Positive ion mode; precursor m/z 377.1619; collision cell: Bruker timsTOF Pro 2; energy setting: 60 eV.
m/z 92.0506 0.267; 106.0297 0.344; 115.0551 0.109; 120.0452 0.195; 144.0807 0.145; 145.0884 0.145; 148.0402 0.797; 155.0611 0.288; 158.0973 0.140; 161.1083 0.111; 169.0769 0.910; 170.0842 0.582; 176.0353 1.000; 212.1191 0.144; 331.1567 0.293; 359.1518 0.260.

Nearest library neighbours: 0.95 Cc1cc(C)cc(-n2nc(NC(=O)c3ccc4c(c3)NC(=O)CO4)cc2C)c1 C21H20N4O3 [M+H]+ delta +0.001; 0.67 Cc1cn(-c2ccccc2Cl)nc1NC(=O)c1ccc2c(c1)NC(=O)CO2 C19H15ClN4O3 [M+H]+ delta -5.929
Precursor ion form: [M+H]+
Candidate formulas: C21H20N4O3 (+2.9 ppm), C16H18F2N8O (-6.8 ppm), C15H31ClFO5P (-9.4 ppm); 102 CHNOPSFCl formulas within 10 ppm
Neutral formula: C21H20N4O3
Formula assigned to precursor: C21H21N4O3+
Q: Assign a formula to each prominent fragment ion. 359.1518 C21H19N4O2+; 331.1567 C20H19N4O+; 176.0353 C9H6NO3+; 170.0842 C11H10N2+; 169.0769 C11H9N2+; 148.0402 C8H6NO2+; 106.0297 C6H4NO+; 92.0506 C6H6N+
Identify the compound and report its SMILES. Cc1cc(C)cc(-n2nc(NC(=O)c3ccc4c(c3)OCC(=O)N4)cc2C)c1
